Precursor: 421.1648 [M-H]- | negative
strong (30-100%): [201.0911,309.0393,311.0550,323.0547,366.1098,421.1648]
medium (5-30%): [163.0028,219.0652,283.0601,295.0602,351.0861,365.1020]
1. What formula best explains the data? C25H26O6
2. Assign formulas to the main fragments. 366.1098 C21H18O6-; 311.0550 C17H11O6-; 201.0911 C13H13O2-
3. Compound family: Flavonoids
4. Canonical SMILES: CC(C)=CCc1cc(-c2cc(=O)c3c(O)cc(O)c(CC=C(C)C)c3o2)cc(O)c1O
5. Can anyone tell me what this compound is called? Epimedokoreanin B
6. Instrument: Orbitrap ID-X
7. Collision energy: NCE 60%
